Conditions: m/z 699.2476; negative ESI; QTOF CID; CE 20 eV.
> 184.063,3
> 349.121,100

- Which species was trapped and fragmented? [2M-H]-
- Enter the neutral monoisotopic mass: 350.1278
- Provide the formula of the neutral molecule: C17H19FN2O5
- Identify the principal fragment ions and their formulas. 349.121 C17H18FN2O5-
- Structure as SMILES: O=C(O)C1CN(C(=O)CCN2C(=O)CCc3cc(F)ccc32)CCO1
- Name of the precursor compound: 4-[3-(6-fluoro-2-oxo-1,2,3,4-tetrahydroquinolin-1-yl)propanoyl]morpholine-2-carboxylic acid
